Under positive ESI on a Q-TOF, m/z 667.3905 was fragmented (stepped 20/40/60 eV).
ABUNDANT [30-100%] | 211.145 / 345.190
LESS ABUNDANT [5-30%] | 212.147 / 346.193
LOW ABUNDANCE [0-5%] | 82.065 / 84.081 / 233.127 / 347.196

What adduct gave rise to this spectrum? [2M+Na]+. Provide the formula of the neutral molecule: C16H26N4O3. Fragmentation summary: 345.190 C16H26N4NaO3+, 211.145 C11H19N2O2+. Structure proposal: C1(CNC(=O)CN2CCCC2c2noc(C(C)C)n2)CCOC1. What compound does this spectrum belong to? N-[(oxolan-3-yl)methyl]-2-{2-[5-(propan-2-yl)-1,2,4-oxadiazol-3-yl]pyrrolidin-1-yl}acetamide.
